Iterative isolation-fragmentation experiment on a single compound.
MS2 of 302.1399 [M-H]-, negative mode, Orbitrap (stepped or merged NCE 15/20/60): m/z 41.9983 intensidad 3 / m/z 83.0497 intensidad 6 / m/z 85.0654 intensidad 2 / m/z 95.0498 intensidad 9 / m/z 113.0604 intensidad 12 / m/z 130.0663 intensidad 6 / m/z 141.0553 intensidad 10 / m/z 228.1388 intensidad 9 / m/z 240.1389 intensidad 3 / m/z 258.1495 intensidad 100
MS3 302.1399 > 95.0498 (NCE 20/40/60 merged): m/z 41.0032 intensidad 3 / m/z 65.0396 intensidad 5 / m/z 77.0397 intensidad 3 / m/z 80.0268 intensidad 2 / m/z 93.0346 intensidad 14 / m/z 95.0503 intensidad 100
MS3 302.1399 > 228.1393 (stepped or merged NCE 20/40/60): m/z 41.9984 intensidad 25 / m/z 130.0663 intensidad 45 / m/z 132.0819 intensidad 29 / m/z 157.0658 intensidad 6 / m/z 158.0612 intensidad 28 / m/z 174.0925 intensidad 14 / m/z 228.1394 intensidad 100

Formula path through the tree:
C17H20NO4- -(C11H13NO3)-> C6H7O-
C17H20NO4- -(C2H2O3)-> C15H18NO-
{"formula": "C17H21NO4", "smiles": "O=C(O)C1c2ccccc2CCN1C(=O)CCC1CCCO1"}
